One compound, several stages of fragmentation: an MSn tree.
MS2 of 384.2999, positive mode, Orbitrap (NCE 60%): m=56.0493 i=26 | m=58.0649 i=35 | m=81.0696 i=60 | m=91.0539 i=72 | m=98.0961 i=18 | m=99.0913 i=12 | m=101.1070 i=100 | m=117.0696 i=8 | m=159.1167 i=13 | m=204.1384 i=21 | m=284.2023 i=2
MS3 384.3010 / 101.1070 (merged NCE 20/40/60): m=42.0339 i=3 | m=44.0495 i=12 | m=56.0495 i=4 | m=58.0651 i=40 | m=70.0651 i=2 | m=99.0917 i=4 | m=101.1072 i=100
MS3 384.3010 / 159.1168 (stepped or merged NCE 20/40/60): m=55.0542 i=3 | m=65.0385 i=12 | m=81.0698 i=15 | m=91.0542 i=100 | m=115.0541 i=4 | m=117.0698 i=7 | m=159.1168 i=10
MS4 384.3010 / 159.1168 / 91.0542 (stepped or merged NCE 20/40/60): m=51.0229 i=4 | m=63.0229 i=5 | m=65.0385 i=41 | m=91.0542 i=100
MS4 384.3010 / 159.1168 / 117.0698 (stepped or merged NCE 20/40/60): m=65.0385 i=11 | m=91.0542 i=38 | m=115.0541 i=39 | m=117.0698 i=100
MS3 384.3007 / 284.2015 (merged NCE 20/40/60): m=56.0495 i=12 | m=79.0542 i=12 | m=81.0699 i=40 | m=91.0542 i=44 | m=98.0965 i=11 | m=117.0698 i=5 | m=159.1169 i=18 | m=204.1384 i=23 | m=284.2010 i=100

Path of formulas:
C24H38N3O+, minus C19H25NO gives C5H13N2+
C24H38N3O+, minus C12H23N3O gives C12H15+, minus C5H8 gives C7H7+
C24H38N3O+, minus C12H23N3O gives C12H15+, minus C3H6 gives C9H9+
C24H38N3O+, minus C5H12N2 gives C19H26NO+
1. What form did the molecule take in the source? [M+H]+
2. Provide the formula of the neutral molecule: C24H37N3O
3. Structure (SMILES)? CN1CCN(C2CCC(NC(=O)C3CCC(c4ccccc4)CC3)CC2)CC1
